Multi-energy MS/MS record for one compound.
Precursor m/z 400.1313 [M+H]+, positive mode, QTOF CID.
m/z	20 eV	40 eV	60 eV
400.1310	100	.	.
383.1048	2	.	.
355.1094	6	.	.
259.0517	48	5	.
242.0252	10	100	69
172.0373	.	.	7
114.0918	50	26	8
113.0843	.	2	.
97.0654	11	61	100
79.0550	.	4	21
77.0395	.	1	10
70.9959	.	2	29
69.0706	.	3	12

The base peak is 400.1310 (C18H21F3N3O2S+) when the collision energy is low and 97.0654 (C6H9O+) when it is high.
Fragments	259.0517 C11H10F3N2S+, 242.0252 C11H7F3NS+, 114.0918 C6H12NO+, 97.0654 C6H9O+, 69.0706 C5H9+
Formula	C18H20F3N3O2S
Smiles	NC(C(=O)NCc1csc(-c2ccc(C(F)(F)F)cc2)n1)C1CCCCO1
Name	2-amino-2-(oxan-2-yl)-N-({2-[4-(trifluoromethyl)phenyl]-1,3-thiazol-4-yl}methyl)acetamide
